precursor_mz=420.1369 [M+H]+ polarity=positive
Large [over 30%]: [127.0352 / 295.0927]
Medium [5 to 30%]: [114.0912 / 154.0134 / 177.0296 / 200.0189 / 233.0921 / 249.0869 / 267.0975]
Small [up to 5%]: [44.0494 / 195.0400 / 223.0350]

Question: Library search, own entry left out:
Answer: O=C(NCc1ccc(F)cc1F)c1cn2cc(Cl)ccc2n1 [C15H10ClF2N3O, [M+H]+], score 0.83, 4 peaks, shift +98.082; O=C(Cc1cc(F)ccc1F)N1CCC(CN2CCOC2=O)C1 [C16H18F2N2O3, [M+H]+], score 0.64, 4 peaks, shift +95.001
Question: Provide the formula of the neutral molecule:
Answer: C20H19F2N3O5
Question: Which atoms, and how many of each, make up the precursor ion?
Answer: C20H20F2N3O5+
Question: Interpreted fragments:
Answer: 177.0296 C8H5N2O3+, 127.0352 C7H5F2+, 114.0912 C6H12NO+
Question: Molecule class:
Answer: Pyridinecarboxylic acids and derivatives
Question: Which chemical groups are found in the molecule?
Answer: amide, lactam, benzene ring, pyridine, aryl fluoride
Question: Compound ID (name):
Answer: Dolutegravir
Question: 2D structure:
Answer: CC1CCOC2Cn3cc(C(=O)NCc4ccc(F)cc4F)c(=O)c(O)c3C(=O)N12
Question: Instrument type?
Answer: Orbitrap ID-X
Question: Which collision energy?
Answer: 60% (normalized)
